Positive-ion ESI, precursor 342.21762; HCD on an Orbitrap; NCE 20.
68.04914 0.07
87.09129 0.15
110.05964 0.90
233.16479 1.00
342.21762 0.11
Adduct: [M+H]+
Formula: C20H27N3O2
Precursor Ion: C20H28N3O2+
Smiles: C(=O)(CCCc1ccccc1)N1CCN(Cc2c(C)noc2C)CC1
